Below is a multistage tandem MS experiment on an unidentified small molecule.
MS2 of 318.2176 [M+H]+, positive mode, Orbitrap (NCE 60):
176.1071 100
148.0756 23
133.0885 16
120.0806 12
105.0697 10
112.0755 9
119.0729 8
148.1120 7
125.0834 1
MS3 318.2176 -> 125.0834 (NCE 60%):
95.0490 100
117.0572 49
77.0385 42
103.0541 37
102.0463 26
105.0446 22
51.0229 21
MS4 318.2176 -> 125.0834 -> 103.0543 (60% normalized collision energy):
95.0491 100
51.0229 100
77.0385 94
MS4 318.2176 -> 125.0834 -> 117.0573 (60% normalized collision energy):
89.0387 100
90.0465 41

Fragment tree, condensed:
C18H28N3O2+ -(C11H17N2O)-> C7H11NO+
Anyone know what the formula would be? C18H27N3O2
Structure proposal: CCN(CC)c1ccc(C(=O)N2CCN3CCOCC3C2)cc1
What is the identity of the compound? N,N-diethyl-4-{octahydropyrazino[2,1-c][1,4]oxazine-8-carbonyl}aniline
